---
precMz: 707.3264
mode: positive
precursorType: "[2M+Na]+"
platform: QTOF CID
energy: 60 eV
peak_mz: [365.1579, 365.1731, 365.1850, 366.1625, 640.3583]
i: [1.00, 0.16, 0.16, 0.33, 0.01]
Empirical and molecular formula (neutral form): C18H22N4O3
Which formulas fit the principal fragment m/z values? 365.1579 C18H22N4NaO3+
